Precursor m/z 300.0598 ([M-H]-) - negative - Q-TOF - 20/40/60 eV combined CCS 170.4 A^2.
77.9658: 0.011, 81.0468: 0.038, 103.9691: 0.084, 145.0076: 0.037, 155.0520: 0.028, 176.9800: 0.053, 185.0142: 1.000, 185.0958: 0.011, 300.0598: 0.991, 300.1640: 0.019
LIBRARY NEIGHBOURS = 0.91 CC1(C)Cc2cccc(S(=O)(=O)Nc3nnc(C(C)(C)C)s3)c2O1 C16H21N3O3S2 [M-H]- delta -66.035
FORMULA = C10H15N5O2S2
FRAGMENTS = 145.0076 C4H5N2O2S-; 81.0468 C4H5N2-
SMILES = Cn1cc(S(=O)(=O)Nc2nnc(C(C)(C)C)s2)cn1
